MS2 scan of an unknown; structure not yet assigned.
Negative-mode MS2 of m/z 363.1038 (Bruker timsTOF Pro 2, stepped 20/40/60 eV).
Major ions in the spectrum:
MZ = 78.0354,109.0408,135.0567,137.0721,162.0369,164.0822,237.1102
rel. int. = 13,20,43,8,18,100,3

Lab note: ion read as [M-H]-, so M = 363.1038 + 1.0073 = 364.1111 Da.
Taking C17H18ClFN4O2 from the 123 candidates at 10 ppm (+2.3 ppm error, RDBE 10).
Explaining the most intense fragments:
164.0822 C8H10N3O-, loss of C9H7ClFNO
162.0369 C9H5FNO-, loss of C8H12ClN3O
137.0721 C7H9N2O-, loss of C10H8ClFN2O
135.0567 C7H7N2O-, loss of C10H10ClFN2O
109.0408 C5H5N2O-, loss of C12H12ClFN2O
Substructure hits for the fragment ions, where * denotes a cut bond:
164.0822 *N1CCc2c(ncn(C)c2=O)C1
162.0369 *C(=O)NC(C)c1ccc(F)cc1*
109.0408 *c1ncn(C)c(=O)c1*
Spectrum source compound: n1(C)cnc2c(c1=O)CCN(C(=O)NC(C)c1ccc(F)cc1Cl)C2, C17H18ClFN4O2.
